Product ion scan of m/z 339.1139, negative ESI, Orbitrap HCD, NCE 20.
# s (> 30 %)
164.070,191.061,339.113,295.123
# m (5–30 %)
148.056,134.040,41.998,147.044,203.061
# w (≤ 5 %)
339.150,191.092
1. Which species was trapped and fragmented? [M-H]-
2. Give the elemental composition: C19H17FN2O3
3. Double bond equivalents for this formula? 12
4. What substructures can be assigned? carboxylic acid; amide; benzene ring; indole; aryl fluoride
5. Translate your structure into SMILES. O=C(Cn1ccc2ccc(F)cc21)NC(Cc1ccccc1)C(=O)O
